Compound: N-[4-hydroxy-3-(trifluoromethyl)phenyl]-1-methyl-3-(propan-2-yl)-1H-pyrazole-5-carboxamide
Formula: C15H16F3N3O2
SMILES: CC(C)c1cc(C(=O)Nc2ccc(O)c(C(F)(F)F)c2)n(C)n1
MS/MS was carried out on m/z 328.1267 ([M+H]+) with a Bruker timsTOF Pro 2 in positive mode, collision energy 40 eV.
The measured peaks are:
{"peak_list": [[173.060,100],[83.060,33,"C4H7N2+"],[308.120,27,"C15H16F2N3O2+"],[266.073,19,"C12H10F2N3O2+"],[190.086,19],[109.040,16,"C5H5N2O+"],[156.026,16,"C7H4F2NO+"],[151.087,14,"C8H11N2O+"],[184.021,13,"C8H4F2NO2+"],[125.108,11,"C7H13N2+"],[176.032,11,"C7H5F3NO+"],[95.085,9],[123.082,8],[288.115,7,"C15H15FN3O2+"],[328.128,6,"C15H17F3N3O2+"],[286.080,6,"C12H11F3N3O2+"]]}
Ion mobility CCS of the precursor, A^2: 180.2
